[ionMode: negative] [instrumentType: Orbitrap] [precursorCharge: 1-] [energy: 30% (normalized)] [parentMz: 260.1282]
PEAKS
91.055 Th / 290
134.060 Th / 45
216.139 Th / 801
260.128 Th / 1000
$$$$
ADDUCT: [M-H]-
FORMULA: C15H19NO3
FRAGMENTS: 216.139 C14H18NO-, 134.060 C8H8NO-, 91.055 C7H7-
SMILES: Cc1ccccc1C(=O)NC1(C(=O)O)CCCCC1
